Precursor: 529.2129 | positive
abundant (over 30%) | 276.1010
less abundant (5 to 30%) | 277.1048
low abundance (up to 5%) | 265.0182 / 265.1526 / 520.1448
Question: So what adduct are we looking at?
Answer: [2M+Na]+
Question: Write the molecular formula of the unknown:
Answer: C13H16FNO3
Question: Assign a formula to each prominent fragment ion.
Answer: 276.1010 C13H16FNNaO3+
Question: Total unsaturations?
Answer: 6
Question: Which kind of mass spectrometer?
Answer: Bruker timsTOF Pro 2
Question: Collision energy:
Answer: stepped 20/40/60 eV
Question: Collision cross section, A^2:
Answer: 215.9
